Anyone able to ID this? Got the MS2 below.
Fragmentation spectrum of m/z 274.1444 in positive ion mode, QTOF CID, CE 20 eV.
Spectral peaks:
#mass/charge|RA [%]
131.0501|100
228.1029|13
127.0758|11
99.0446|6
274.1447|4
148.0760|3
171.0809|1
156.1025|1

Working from [M+H]+: M = 274.1444 - 1.0073 = 273.1371 Da.
Formula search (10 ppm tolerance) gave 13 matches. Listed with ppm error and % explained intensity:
C7H21FN5O3P +1.9 ppm, 87%
C16H19NO3 +2.3 ppm, 100%
C11H20ClN5O +5.4 ppm, 84%
C10H20N5O2P +6.1 ppm, 26%
C9H16FN7O2 +8.0 ppm, 26%
C16H19NO3 explains the most fragment signal, so it is taken as the formula (+2.3 ppm, 8 rings plus double bonds).
Consistent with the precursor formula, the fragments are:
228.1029 C14H14NO2+, loss of ethanol (C2H6O)
148.0760 C9H10NO+, loss of C7H10O2
131.0501 C9H7O+, loss of C7H13NO2
127.0758 C7H11O2+, loss of C9H9NO
99.0446 C5H7O2+, loss of C11H13NO
Cleaved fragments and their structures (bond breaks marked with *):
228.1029 *C1CC(C(=O)NCc2coc3ccccc23)C1
148.0760 *NCc1coc2ccccc12
131.0501 *Cc1coc2ccccc12
127.0758 *C(=O)C1CC(OCC)C1
The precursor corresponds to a C16H19NO3 species with structure CCOC1CC(C(=O)NCc2coc3ccccc23)C1.
Note: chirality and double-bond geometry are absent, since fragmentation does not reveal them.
